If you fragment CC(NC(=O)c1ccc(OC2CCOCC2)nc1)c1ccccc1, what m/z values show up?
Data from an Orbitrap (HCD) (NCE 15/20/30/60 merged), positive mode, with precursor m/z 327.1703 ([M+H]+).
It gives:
(243.1127 : 100)
(139.0499 : 60)
(327.1690 : 10)
(105.0696 : 9)
(67.0539 : 6)
(78.0335 : 6)
(120.0805 : 5)
(85.0644 : 4)
(122.0233 : 4)
(57.0696 : 3)
(43.0177 : 3)
(124.0390 : 3)
(223.1078 : 2)
(55.0540 : 2)
